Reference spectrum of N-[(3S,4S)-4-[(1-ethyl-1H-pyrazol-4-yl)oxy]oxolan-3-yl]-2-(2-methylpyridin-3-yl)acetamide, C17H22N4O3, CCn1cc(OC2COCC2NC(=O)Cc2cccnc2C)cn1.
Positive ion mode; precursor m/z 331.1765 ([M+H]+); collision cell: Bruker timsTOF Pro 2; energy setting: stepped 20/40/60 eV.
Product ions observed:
over 30%: 107.074 [C7H9N+] 331.177 [C17H23N4O3+]. 5 to 30%: 106.066 [C7H8N+] 134.061 [C8H8NO+] 151.087 [C8H11N2O+]. up to 5%: 113.072 [C5H9N2O+] 177.103 [C10H13N2O+] 181.099 [C9H13N2O2+] 192.090 [C10H12N2O2+] 198.125 [C9H16N3O2+].
Collision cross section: 177.9
